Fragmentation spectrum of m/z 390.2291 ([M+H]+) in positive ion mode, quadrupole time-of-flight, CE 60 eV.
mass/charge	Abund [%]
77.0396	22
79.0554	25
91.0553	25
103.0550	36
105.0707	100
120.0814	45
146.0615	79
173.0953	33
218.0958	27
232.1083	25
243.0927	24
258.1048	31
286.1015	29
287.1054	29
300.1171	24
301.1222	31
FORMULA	C23H27N5O
FRAGMENTS	146.0615 C9H8NO+, 120.0814 C8H10N+, 105.0707 C8H9+
SMILES	c1ccccc1-c1cn(C)nc1NC(=O)NCc1cccc(CN2CCCC2)c1
